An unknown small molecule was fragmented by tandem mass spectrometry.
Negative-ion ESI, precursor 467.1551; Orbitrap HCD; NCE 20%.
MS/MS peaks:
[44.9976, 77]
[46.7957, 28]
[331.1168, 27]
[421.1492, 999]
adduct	[M+HCOO]-
formula	C20H21F3N4O3
smiles	O=C(Cn1nc(C(=O)N2CCOCC2)cc1C1CC1)Nc1cccc(C(F)(F)F)c1
